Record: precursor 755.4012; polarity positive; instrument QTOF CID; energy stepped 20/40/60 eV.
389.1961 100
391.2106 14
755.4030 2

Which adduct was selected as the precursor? [2M+Na]+
Neutral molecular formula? C21H26N4O2
Q: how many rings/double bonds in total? 11
